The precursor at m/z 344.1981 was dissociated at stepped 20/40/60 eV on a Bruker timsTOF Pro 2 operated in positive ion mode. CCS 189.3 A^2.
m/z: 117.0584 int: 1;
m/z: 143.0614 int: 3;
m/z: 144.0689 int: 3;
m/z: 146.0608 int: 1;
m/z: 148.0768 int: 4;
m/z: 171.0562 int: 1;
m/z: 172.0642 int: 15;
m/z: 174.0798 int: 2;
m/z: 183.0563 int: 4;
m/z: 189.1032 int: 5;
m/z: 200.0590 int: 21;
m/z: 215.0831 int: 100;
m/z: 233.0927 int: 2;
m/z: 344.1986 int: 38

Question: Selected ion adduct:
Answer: [M+H]+
Question: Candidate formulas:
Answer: C13H31Cl2N5O (+0.8 ppm), C19H25N3O3 (+3.6 ppm), C16H29N3O3S (-6.2 ppm), C16H26F5NO (-7.7 ppm), C12H30FN5OS2 (+9.4 ppm); 39 CHNOPSFCl formulas within 10 ppm
Question: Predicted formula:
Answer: C19H25N3O3
Question: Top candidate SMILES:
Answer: COc1ccccc1-n1ncc(C(=O)NC(CO)C2CCCC2)c1C
